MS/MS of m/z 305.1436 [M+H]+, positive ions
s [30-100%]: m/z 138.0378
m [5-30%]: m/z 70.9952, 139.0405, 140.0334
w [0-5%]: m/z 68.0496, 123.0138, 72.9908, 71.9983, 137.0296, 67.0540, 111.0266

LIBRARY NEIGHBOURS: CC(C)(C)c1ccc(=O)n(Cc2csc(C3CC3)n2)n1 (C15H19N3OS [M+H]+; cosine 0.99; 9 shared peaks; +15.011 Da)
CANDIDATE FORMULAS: C15H26ClO2P (+1.4 ppm), C15H20N4OS (+1.8 ppm), C13H25N2O2PS (-3.7 ppm), C10H20F4N4S (+6.1 ppm), C9H20ClF3N6 (-8.8 ppm); 31 CHNOPSFCl formulas within 10 ppm
FORMULA: C15H20N4OS
NAME: 5-(cyclopentylmethyl)-N-[(2-cyclopropyl-1,3-thiazol-4-yl)methyl]-1,3,4-oxadiazol-2-amine
SMILES: c1sc(C2CC2)nc1CNc1nnc(CC2CCCC2)o1
INSTRUMENT: Bruker timsTOF Pro 2
COLLISION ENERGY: 40 eV
CCS: 176.0
